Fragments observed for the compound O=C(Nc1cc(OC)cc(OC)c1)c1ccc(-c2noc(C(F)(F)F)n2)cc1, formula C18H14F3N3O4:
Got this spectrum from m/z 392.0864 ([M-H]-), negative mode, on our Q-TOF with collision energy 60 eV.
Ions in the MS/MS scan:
+ (below 5%):
149.0119 168.0568 192.0568 208.0518 209.0595 221.0600 237.0551
++ (5-30%):
68.9956 86.9998 116.0375 178.0536 236.0465 249.0547 265.0495
+++ (above 30% of base peak):
136.9966 142.0407
